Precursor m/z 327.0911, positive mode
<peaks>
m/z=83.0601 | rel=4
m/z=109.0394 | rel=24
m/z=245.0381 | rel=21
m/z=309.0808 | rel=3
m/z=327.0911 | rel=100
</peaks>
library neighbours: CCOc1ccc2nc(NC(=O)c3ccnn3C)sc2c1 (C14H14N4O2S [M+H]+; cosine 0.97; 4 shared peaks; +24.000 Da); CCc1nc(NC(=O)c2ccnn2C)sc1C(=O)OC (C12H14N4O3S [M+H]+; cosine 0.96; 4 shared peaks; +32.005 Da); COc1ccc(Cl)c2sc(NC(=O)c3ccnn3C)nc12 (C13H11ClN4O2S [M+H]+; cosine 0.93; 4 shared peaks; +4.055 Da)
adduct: [M+H]+
neutral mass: 326.0837
formula: C16H14N4O2S
fragments: 245.0381 C12H9N2O2S+, 109.0394 C5H5N2O+, 83.0601 C4H7N2+
smiles: CC(=O)c1sc(NC(=O)c2ccnn2C)nc1-c1ccccc1
instrument: Orbitrap ID-X
collision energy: 20% (normalized)
